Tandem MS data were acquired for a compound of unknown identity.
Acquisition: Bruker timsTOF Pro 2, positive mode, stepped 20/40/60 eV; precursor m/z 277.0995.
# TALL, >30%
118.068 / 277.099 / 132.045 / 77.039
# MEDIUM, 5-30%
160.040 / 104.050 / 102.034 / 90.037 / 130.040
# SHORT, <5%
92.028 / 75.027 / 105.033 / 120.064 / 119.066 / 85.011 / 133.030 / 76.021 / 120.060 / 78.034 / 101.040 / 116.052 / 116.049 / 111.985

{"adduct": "[M+H]+", "formula": "C14H16N2O2S", "smiles": "O=C(Cc1noc2ccccc12)N1CCCSCC1", "name": "2-(1,2-benzoxazol-3-yl)-1-(1,4-thiazepan-4-yl)ethan-1-one"}
